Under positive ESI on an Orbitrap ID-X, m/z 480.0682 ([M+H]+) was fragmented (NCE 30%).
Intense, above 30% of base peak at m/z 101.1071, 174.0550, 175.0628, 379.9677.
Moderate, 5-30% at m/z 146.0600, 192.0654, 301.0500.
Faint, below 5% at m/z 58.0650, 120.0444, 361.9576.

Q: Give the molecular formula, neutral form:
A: C21H23BrClN3O3
Q: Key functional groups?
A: amide; tertiary amine; benzene ring; piperazine; aryl chloride; aryl bromide
Q: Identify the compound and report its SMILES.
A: CC(Oc1ccc(Cl)cc1Br)C(=O)Nc1ccccc1C(=O)N1CCN(C)CC1
Q: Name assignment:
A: 2-(2-bromo-4-chlorophenoxy)-N-{2-[(4-methyl-1-piperazinyl)carbonyl]phenyl}propanamide
